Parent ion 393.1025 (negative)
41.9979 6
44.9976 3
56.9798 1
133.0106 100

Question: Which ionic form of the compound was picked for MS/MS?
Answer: [M+HCOO]-
Question: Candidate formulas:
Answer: C19H16N4OS (-0.5 ppm), C9H21ClN4O8 (-1.4 ppm), C15H22Cl2F4 (+2.4 ppm), C20H17N2O2P (+4.4 ppm); 47 CHNOPSFCl formulas within 5 ppm
Question: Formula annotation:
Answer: C19H16N4OS
Question: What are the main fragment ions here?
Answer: 41.9979 CNO-
Question: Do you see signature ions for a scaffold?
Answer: 41.9979 = cyanate
Question: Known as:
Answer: EiM08-12314
Question: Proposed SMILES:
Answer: c1cccc(-c2nnsc2C(=O)NCCc2c[nH]c3ccccc23)c1
Question: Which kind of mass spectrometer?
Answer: Orbitrap ID-X
Question: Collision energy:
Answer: NCE 60
